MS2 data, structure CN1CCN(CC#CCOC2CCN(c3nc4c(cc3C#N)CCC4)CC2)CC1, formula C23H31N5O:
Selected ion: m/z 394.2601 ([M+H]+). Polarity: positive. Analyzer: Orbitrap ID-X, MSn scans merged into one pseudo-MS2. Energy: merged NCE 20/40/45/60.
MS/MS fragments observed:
TALL [>30%] | 172.087 [C10H10N3+], 226.134 [C14H16N3+], 394.260 [C23H32N5O+]
MEDIUM [5-30%] | 58.065 [C3H8N+], 70.065 [C4H8N+], 89.038 [C7H5+], 113.107 [C6H13N2+], 116.049 [C8H6N+], 118.065 [C8H8N+], 145.076 [C9H9N2+], 198.103 [C12H12N3+]
SHORT [<5%] | 42.034 [C2H4N+], 91.054 [C7H7+], 97.076 [C5H9N2+], 108.081 [C7H10N+], 117.057 [C8H7N+], 134.060 [C8H8NO+], 142.052 [C9H6N2+], 161.071, 209.107 [C14H13N2+]
